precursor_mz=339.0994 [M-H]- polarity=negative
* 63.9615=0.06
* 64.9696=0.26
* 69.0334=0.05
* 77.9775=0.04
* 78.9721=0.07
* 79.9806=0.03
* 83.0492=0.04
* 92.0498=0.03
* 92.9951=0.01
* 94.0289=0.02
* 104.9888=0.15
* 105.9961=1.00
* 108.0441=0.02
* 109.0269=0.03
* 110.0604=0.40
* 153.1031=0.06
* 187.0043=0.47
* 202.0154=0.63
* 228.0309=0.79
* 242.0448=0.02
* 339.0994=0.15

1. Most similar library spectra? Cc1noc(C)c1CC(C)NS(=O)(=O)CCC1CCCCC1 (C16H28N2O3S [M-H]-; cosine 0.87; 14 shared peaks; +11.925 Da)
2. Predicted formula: C13H19F3N2O3S
3. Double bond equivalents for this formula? 4
4. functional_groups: sulfonamide; trifluoromethyl
5. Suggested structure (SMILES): Cc1noc(C)c1CC(C)NS(=O)(=O)CC1(C(F)(F)F)CC1
6. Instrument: Bruker timsTOF Pro 2
7. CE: 40 eV
8. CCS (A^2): 169.7
